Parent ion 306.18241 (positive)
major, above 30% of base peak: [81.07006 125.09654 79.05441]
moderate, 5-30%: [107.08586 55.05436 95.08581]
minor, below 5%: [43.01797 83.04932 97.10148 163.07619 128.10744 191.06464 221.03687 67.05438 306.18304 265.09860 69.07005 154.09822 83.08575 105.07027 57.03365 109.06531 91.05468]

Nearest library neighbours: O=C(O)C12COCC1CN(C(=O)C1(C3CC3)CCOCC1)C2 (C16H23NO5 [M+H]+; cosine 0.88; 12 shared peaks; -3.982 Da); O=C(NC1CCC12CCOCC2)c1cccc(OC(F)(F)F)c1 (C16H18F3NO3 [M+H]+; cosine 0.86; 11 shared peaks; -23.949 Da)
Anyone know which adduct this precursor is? [M+H]+
Proposed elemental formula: C16H23N3O3
Interpreted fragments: 125.09654 C8H13O+; 107.08586 C8H11+; 95.08581 C7H11+; 83.04932 C5H7O+; 81.07006 C6H9+; 79.05441 C6H7+; 55.05436 C4H7+; 43.01797 C2H3O+
Suggested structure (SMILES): C=CCC1(C(=O)N2CCC(c3nc(C)no3)C2)CCOCC1
Instrument: Orbitrap ID-X
CE: NCE 30%
